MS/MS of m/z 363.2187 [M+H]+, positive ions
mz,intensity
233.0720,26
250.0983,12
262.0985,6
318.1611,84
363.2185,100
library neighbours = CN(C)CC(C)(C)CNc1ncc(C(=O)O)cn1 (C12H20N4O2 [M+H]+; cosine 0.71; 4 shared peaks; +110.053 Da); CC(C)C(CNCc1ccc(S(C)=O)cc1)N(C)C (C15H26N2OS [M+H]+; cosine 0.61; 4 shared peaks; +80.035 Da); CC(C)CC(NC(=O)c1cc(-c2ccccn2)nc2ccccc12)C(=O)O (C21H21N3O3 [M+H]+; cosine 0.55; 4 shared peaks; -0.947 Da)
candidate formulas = C10H29F2N8O2P (-1.4 ppm), C22H26N4O (+2.1 ppm), C12H27FN10S (-2.9 ppm), C17H32FN2O3P (-5.6 ppm), C16H31ClN4O3 (+8.2 ppm); 36 CHNOPSFCl formulas within 10 ppm
formula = C22H26N4O
fragments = 318.1611 C20H20N3O+; 262.0985 C16H12N3O+; 250.0983 C15H12N3O+; 233.0720 C15H9N2O+
neutral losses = C2H7N (dimethylamine or ethylamine) to 318.1611
smiles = CC(C)C(CNC(=O)c1cc(-c2ccncc2)nc2ccccc12)N(C)C
name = N-[2-(dimethylamino)-3-methylbutyl]-2-(pyridin-4-yl)quinoline-4-carboxamide
instrument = Bruker timsTOF Pro 2
collision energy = 20 eV
ccs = 199.8
